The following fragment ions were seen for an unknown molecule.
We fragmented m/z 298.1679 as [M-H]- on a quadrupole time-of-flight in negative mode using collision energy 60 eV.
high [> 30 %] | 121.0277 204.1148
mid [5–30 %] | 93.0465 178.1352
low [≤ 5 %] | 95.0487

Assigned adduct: [M-H]-. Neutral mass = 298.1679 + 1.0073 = 299.1752 Da.
Searched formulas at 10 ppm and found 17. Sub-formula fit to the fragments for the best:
C16H21N5O +1.9 ppm, 100%
C13H22FN5O2 -1.9 ppm, 100%
C14H26N3O2P -3.6 ppm, 100%
Candidate C16H21N5O preferred (+1.9 ppm, RDBE 9); candidates such as C13H22FN5O2 achieve the same coverage only with more heteroatom kinds.
Explained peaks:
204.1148 C11H14N3O-, loss of C5H6N2
178.1352 C10H16N3-, loss of C6H4N2O
121.0277 C5H3N3O-, loss of C11H17N2
93.0465 C5H5N2-, loss of C11H15N3O
Suggested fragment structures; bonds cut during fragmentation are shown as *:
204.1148 *C(=O)Nc1cc(CC2CCCCC2)n[nH]1
178.1352 *Nc1cc(CC2CCCCC2)n[nH]1
121.0277 *Cc1cc(NC(*)=O)[nH]n1
93.0465 *Nc1cccnc1
Result: 3-[3-(cyclohexylmethyl)-1H-pyrazol-5-yl]-1-(pyridin-3-yl)urea | C16H21N5O | O=C(Nc1cccnc1)Nc1cc(CC2CCCCC2)n[nH]1
